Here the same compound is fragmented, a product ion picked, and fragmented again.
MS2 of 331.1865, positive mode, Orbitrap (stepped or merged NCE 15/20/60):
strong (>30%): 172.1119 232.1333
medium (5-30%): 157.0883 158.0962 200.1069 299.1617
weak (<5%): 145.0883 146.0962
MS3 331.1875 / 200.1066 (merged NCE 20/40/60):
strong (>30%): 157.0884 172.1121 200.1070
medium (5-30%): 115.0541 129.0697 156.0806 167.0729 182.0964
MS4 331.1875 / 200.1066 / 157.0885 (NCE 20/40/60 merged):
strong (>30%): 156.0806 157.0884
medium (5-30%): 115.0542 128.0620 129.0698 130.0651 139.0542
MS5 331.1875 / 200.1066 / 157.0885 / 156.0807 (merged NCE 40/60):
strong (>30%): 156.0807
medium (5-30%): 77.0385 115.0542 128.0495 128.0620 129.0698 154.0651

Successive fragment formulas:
C16H23N6O2+, minus C3H9N5O gives C13H14NO+, minus C2H3O gives C11H11N+, minus H gives C11H10N+
ADDUCT: [M+H]+
FORMULA: C16H22N6O2
SMILES: c1(C)cc(C)c2c(c1)C(Nc1nnn(C)n1)CCCN2C(=O)OC
